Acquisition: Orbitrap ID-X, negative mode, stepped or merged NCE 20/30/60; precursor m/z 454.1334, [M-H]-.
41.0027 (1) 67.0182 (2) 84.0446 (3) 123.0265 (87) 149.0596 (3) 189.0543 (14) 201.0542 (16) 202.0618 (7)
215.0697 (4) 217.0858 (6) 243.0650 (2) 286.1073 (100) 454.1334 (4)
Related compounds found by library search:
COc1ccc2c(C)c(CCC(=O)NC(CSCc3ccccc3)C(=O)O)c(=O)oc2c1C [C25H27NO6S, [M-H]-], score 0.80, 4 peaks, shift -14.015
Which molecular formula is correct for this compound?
C24H25NO6S
Compound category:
Organic acids and derivatives > Carboxylic acids and derivatives
Annotation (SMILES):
o1c(=O)c(CCC(=O)NC(CSCc2ccccc2)C(=O)O)c(C)c2ccc(O)c(C)c12
What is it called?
EiM07-29140
